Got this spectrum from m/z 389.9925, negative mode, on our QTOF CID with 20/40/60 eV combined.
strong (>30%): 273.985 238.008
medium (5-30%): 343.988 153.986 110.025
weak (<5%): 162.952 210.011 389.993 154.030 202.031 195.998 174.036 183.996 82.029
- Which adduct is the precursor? [M+HCOO]-
- Exact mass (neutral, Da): 344.9946
- Candidate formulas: C12H9Cl2F4NO2 (-1.0 ppm), C14H2F3N5OS (+3.1 ppm), C11H6F2N3O6P (-5.6 ppm); 103 CHNOPSFCl formulas within 10 ppm
- Candidate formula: C12H9Cl2F4NO2
- Fragment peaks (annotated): 343.988 C12H8Cl2F4NO2-; 273.985 C11H7Cl2FNO2-; 238.008 C11H6ClFNO2-; 162.952 C6H2Cl2F-; 153.986 C7H2ClFN-; 110.025 C5H4NO2-
- Predicted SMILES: c1(C(=O)N2CCC(O)(C(F)(F)F)C2)cc(F)c(Cl)cc1Cl
